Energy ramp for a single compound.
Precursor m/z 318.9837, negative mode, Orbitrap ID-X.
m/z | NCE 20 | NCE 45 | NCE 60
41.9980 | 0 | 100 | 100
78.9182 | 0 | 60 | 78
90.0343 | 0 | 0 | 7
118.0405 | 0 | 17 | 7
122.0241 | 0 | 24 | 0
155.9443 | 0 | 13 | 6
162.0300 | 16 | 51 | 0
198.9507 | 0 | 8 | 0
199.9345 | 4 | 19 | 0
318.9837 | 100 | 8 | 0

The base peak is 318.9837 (C12H8BrN4O2-) when the collision energy is low and 41.9980 (CNO-) when it is high.
Adduct: [M-H]-
Fragments: 162.0300 C7H4N3O2-, 155.9443 C5H3BrN-, 118.0405 C6H4N3-, 78.9182 Br-, 41.9980 CNO-
Formula: C12H9BrN4O2
Smiles: O=C(NNC(=O)c1cncc(Br)c1)c1cccnc1
Name: 5-bromo-N'-(3-pyridinylcarbonyl)nicotinohydrazide
